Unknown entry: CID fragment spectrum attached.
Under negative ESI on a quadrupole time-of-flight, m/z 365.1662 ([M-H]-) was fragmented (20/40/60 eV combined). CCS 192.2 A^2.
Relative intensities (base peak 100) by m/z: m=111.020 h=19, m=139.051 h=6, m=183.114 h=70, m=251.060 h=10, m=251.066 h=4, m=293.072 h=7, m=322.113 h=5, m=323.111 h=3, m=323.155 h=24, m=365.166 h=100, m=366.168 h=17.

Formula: C17H26N4O3S
Smiles: CCCC1(CCC)NC(=O)N(Cc2csc(N(CC)C(C)=O)n2)C1=O
